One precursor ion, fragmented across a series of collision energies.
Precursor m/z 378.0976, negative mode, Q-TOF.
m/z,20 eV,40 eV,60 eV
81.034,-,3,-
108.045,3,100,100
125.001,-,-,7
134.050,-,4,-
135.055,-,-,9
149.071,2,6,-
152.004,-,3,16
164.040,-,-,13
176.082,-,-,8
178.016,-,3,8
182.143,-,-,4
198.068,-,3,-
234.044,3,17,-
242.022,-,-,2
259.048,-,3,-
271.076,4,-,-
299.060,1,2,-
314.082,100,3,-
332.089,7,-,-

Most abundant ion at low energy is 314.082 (C15H13ClN5O-); at high energy it is 108.045 (C6H6NO-).
Question: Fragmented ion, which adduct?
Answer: [M+HCOO]-
Question: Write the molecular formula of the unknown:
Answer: C15H16ClN5O2
Question: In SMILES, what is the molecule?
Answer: Cc1noc(CC2(O)CCCN(c3ccc(Cl)c(C#N)n3)C2)n1
